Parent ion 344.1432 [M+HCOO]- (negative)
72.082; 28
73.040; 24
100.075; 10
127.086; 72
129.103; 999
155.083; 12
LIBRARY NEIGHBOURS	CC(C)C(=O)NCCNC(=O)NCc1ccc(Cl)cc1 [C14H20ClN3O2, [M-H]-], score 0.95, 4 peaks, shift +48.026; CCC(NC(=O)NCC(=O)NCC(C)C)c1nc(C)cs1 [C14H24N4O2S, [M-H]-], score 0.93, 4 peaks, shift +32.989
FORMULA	C14H19F2N3O2
FRAGMENTS	129.103 C6H13N2O-, 127.086 C6H11N2O-
NAME	2-({[(2,5-difluorophenyl)methyl]carbamoyl}amino)-N-(2-methylpropyl)acetamide
SMILES	Fc1ccc(F)c(CNC(=O)NCC(=O)NCC(C)C)c1
INSTRUMENT	Bruker timsTOF Pro 2
COLLISION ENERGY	60 eV
CCS	179.2
